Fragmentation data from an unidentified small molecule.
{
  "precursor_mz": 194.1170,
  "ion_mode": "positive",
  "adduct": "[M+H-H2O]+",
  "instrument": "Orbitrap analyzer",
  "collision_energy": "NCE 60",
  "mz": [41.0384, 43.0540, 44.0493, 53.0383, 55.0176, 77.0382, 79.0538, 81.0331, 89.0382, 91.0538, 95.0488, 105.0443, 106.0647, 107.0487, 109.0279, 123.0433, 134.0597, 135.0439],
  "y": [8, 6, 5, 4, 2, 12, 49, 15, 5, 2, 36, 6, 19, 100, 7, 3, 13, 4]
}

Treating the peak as [M+H-H2O]+ leaves a neutral of 194.1170 + 17.0033 = 211.1203 Da.
Against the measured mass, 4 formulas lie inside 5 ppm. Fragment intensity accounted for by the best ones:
C6H18ClN5O +1.4 ppm, 45%
C5H18N5O2P +2.3 ppm, 90%
C11H17NO3 -2.6 ppm, 98%
In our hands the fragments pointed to C11H17NO3: -2.6 ppm, RDBE 4.
Subformula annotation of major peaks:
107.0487 C7H7O+, loss of C4H9NO
106.0647 C7H8N+, loss of C4H8O2
95.0488 C6H7O+, loss of C5H9NO
81.0331 C5H5O+, loss of C6H11NO
79.0538 C6H7+, loss of C5H9NO2
What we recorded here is Isoproterenol, with formula C11H17NO3 and SMILES CC(C)NCC(O)c1ccc(O)c(O)c1.
To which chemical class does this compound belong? Benzenoids > Phenols > Benzenediols
